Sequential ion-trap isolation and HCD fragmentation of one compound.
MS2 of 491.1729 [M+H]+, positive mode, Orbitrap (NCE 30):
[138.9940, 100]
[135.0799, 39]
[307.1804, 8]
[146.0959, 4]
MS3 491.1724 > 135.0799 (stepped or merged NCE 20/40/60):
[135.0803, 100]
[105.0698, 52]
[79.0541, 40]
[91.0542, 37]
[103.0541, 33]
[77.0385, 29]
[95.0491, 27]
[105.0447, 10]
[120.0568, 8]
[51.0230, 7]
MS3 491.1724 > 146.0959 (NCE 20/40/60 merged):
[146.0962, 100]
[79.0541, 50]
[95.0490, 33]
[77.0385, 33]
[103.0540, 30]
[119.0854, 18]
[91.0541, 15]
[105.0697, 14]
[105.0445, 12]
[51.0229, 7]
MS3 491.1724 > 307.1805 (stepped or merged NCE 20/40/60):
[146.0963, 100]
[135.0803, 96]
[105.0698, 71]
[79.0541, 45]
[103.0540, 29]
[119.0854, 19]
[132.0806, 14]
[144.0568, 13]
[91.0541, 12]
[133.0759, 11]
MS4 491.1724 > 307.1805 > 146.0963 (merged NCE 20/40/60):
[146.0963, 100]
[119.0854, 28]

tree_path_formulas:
C28H28ClN2O4+ -(C19H17ClN2O3)-> C9H11O+
C28H28ClN2O4+ -(C18H16ClNO4)-> C10H12N+
C28H28ClN2O4+ -(C8H5ClO3)-> C20H23N2O+ -(C10H11NO)-> C10H12N+
Q: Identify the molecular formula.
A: C28H27ClN2O4
Q: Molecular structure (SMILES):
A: CCc1ccc(N2C(=O)CC(N(CCc3ccc(OC)cc3)C(=O)c3ccc(Cl)cc3)C2=O)cc1
